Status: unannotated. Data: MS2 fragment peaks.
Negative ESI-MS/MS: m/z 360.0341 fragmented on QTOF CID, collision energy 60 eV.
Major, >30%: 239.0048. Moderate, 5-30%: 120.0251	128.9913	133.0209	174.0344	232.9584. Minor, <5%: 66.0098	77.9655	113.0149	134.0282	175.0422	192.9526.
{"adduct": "[M-H]-", "formula": "C12H13ClFN5O3S", "smiles": "CN(C)C(=O)Cn1cnc(NS(=O)(=O)c2ccc(F)cc2Cl)n1", "name": "2-[3-(2-chloro-4-fluorobenzenesulfonamido)-1H-1,2,4-triazol-1-yl]-N,N-dimethylacetamide"}
